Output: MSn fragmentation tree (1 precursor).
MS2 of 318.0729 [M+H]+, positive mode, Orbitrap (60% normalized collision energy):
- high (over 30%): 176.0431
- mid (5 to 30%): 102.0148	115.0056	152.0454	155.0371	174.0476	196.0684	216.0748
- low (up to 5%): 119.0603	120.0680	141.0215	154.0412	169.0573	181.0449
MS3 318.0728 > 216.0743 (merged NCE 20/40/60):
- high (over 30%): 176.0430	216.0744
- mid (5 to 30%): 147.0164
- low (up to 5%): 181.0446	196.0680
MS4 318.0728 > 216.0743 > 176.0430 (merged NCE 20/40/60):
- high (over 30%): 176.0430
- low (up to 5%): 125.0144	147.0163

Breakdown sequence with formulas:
C12H12ClF3N5+ -(C3H3ClN2)-> C9H9F3N3+ -(C3H4)-> C6H5F3N3+
{"formula": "C12H11ClF3N5", "smiles": "FC(F)(F)c1cc(N2CC(Cn3cc(Cl)cn3)C2)ncn1"}
